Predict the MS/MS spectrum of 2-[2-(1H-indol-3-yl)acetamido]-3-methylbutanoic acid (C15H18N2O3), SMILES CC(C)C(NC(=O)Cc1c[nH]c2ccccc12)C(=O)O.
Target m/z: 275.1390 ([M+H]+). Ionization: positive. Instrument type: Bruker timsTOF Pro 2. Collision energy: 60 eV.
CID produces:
+++ (30-100%) at m/z 130.065.
++ (5-30%) at m/z 77.039, 103.054, 128.049.
+ (0-5%) at m/z 72.080.
CCS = 162.2
